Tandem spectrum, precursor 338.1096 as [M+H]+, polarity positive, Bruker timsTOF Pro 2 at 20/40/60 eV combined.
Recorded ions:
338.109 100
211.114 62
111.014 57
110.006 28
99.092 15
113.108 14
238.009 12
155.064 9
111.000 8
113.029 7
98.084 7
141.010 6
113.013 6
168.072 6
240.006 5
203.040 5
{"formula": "C16H20ClN3OS", "groups": "secondary amine; tertiary amine; benzene ring; piperazine; thiazole; aryl chloride", "smiles": "CC1CN(Cc2csc(COc3ccc(Cl)cc3)n2)CCN1"}
